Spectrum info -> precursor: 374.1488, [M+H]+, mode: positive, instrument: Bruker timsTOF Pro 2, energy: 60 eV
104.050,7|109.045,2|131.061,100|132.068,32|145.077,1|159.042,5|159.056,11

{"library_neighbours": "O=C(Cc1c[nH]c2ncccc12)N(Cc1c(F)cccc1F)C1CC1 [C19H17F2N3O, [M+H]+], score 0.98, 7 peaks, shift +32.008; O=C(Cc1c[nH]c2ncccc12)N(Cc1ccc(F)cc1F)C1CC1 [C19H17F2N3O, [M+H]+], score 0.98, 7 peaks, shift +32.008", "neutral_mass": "373.1402", "formula": "C20H18F3N3O", "fragments": "159.056 C9H7N2O+; 159.042 C8H6F3+; 132.068 C8H8N2+", "groups": "amide, benzene ring, pyridine, trifluoromethyl", "smiles": "O=C(Cc1c[nH]c2ncccc12)N(Cc1ccccc1C(F)(F)F)C1CC1"}
